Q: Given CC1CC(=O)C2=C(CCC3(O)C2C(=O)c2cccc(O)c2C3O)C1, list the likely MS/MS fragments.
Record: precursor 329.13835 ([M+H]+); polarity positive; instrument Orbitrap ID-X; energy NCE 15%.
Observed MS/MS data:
293.11795 (6, C19H17O3+), 311.12830 (100, C19H19O4+), 329.13898 (15, C19H21O5+)
